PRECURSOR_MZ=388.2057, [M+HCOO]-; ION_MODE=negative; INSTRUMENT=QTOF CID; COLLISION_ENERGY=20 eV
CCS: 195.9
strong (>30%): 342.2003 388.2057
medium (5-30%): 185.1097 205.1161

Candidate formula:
C17H27F2N3O2
Q: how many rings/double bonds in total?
5
Structure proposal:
O=C1CC(NC(=O)NC(C)C2CCC(F)(F)CC2)C2CCCCN12
